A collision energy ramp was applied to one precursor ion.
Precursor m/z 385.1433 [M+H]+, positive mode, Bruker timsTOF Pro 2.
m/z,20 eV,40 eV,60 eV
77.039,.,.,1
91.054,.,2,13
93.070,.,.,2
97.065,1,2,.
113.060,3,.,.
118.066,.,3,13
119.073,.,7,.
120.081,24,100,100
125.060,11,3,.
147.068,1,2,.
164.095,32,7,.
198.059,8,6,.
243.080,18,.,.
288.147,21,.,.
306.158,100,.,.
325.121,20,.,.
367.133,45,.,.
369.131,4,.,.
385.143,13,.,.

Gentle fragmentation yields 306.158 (C16H22N2O4+) as the main ion, while stronger fragmentation makes 120.081 (C8H10N+) the main ion.
Q: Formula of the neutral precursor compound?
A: C17H24N2O6S
Q: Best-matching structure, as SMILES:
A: Cc1ccccc1N(CC(=O)NC1(CC(=O)O)CCOCC1)S(C)(=O)=O
